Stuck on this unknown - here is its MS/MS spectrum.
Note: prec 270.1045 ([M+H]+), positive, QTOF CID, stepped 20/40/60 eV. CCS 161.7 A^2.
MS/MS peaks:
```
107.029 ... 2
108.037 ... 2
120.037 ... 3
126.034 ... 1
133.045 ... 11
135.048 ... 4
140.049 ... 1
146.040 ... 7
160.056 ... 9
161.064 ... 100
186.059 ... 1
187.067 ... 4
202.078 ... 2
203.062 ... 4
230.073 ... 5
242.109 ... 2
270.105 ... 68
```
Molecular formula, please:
C15H12FN3O
SMILES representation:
Cc1cc(-c2nc(C3CC3)no2)c2ccc(F)cc2n1
